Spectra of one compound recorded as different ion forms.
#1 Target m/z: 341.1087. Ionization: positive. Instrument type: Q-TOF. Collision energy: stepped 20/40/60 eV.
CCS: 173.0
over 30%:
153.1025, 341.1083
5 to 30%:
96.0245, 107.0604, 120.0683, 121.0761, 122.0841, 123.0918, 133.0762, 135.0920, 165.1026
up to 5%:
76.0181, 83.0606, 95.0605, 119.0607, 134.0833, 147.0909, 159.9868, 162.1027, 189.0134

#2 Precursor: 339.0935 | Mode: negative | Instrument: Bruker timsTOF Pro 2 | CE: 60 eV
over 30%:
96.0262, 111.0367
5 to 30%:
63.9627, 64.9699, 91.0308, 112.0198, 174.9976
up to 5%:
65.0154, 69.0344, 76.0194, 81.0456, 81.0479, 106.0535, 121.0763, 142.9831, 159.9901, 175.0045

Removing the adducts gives 340.1014 from 341.1087 as [M+H]+, 340.1008 from 339.0935 as [M-H]-.
- Deduce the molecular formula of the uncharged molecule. C14H17FN4O3S
- Main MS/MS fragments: from the [M-H]- precursor, 96.0262 C5H3FN-; 81.0456 C4H5N2-; 76.0194 C5H2N-; 64.9699 HO2S-; 63.9627 O2S-
- What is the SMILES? Cn1ccnc1C1OCCC1CNS(=O)(=O)c1cncc(F)c1
